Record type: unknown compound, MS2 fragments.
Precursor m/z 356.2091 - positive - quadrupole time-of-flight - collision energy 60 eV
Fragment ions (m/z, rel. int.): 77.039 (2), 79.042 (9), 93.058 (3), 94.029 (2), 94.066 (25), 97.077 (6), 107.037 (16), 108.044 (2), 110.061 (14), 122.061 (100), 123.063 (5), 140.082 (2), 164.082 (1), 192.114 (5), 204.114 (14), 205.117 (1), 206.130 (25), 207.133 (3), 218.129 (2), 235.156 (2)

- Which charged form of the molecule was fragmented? [M+H]+
- Based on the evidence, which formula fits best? C19H25N5O2
- Suggested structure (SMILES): CCc1[nH]ccc1C(=O)N1CCC(c2cc(O)nc(N3CCCC3)n2)C1
